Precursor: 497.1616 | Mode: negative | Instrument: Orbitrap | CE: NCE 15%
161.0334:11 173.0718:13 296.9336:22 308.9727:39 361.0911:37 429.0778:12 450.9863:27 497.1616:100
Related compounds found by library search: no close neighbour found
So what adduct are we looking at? [M+Cl]-
Molecular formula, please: C25H26F4N2O2
What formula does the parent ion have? C25H26ClF4N2O2-
Identify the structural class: Quinolines and derivatives / Aminoquinolines and derivatives
What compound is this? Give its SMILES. Cc1ccc2c(NCC(O)(CC(C)(C)c3cc(F)cc4c3OCC4)C(F)(F)F)cccc2n1
Structure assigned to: Mapracorat
